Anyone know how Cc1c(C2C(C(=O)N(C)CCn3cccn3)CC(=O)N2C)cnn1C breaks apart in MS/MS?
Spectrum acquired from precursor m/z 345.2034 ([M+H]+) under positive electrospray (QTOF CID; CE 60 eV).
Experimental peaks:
dominant: [112.076 [C6H10NO+]	124.040 [C6H6NO2+]	133.077 [C8H9N2+]	135.092 [C8H11N2+]	138.103 [C7H12N3+]	161.071 [C9H9N2O+]]
intermediate: [96.044 [C5H6NO+]	153.102 [C8H13N2O+]]
CCS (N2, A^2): 181.3
